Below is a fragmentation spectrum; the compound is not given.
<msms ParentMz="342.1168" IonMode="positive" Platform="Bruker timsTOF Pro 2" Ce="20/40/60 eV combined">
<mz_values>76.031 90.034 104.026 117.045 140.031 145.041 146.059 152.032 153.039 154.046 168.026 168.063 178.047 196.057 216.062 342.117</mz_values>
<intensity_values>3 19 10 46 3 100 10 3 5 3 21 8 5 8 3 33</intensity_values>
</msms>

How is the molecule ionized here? [M+H]+
What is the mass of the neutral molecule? 341.1088
Identify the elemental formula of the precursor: C17H14F2N5O+
Annotate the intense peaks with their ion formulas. 168.063 C9H8F2N+, 168.026 C8H4F2NO+, 146.059 C9H8NO+
Can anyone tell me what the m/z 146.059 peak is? C9H8NO+
The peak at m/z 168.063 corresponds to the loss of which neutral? C8H6N4O
Formula: C17H13F2N5O
Unsaturation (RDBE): 13
Please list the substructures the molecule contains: amide, benzene ring, aryl fluoride
Canonical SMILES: O=C(c1ccc(-n2cnnn2)cc1)N1CCCc2cc(F)c(F)cc21
